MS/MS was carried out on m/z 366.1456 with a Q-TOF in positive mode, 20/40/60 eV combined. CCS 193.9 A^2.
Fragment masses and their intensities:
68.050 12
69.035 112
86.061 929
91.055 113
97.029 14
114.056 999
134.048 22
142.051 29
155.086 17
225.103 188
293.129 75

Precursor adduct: [M+H]+. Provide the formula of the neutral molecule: C20H19N3O4. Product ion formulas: 225.103 C14H13N2O+; 114.056 C5H8NO2+; 86.061 C4H8NO+. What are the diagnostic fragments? 91.055 = benzyl/tropylium. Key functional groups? amide; benzene ring. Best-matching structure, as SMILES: NC(=O)C1CCC(c2nc(-c3ccc(OCc4ccccc4)cc3)no2)O1.
